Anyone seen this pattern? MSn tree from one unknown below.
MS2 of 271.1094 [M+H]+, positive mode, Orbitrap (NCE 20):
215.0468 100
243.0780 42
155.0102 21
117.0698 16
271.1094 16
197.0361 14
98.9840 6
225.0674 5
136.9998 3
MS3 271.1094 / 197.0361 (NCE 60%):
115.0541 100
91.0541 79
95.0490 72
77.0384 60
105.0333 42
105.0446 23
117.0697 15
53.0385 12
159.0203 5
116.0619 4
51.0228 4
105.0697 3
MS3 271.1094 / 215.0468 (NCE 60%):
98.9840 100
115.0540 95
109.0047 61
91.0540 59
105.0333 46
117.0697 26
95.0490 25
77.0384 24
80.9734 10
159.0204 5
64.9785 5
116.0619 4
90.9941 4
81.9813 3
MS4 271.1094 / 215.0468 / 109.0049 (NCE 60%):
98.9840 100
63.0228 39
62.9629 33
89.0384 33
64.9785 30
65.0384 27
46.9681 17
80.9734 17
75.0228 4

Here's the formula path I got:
C13H20O4P+, minus C4H10O gives C9H10O3P+
C13H20O4P+, minus C4H8 gives C9H12O4P+, minus C7H6O gives C2H6O3P+
Which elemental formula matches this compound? C13H19O4P. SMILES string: CCOP(=O)(OCC)C(C)C(=O)c1ccccc1.
